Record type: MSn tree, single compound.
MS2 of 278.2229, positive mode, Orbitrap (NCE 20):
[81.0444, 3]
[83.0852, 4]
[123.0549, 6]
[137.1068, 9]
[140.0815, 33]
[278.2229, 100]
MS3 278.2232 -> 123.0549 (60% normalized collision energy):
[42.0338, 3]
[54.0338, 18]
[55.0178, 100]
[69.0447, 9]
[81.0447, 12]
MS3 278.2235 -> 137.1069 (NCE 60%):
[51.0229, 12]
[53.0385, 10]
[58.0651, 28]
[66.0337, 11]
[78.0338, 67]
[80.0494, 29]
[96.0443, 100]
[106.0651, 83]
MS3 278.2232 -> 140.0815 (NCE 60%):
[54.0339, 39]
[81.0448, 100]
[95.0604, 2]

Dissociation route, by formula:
C16H28N3O+ -(C10H21N)-> C6H7N2O+
C16H28N3O+ -(C10H18)-> C6H10N3O+
Q: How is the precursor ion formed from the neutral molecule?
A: [M+H]+
Q: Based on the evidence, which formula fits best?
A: C16H27N3O
Q: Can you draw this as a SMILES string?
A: CC1(C)CC(NC(=O)CCc2cn[nH]c2)CC(C)(C)C1
Q: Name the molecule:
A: 3-(1H-PYRAZOL-4-YL)-N-(3,3,5,5-TETRAMETHYLCYCLOHEXYL)PROPANAMIDE
